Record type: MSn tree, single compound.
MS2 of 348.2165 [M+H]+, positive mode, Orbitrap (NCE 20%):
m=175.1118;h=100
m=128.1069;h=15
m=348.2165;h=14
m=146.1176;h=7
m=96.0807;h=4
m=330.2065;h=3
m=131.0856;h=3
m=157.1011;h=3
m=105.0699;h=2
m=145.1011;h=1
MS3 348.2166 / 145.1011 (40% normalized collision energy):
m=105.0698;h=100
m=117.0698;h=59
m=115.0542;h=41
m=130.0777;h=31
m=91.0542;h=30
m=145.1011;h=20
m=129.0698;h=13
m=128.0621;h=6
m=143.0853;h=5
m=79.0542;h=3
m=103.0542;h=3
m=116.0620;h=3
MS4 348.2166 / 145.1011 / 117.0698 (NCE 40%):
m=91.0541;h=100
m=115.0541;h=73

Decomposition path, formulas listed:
C20H30NO4+, minus C9H17NO4 gives C11H13+, minus C2H4 gives C9H9+
{"formula": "C20H29NO4", "smiles": "C1(C(=O)N2CCC(O)(COC)CC2)(c2ccc(C)cc2)CCOCC1"}
